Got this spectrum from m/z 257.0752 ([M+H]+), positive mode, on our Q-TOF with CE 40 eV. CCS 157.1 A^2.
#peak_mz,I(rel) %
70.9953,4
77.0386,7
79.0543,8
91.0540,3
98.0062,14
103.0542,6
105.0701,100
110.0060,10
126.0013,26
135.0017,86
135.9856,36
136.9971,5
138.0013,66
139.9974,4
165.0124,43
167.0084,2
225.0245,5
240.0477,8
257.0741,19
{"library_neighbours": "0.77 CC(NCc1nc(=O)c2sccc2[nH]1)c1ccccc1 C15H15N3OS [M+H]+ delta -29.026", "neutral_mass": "256.0670", "formula": "C14H12N2OS", "fragments": "240.0477 C14H10NOS+, 165.0124 C7H5N2OS+, 135.9856 C6H2NOS+, 135.0017 C6H3N2S+, 105.0701 C8H9+, 103.0542 C8H7+, 79.0543 C6H7+, 77.0386 C6H5+", "diagnostic_ions": "91.0540 = benzyl/tropylium, 77.0386 = phenyl", "rdbe": "10", "smiles": "Cc1cccc(Cc2nc3ccsc3c(=O)[nH]2)c1"}
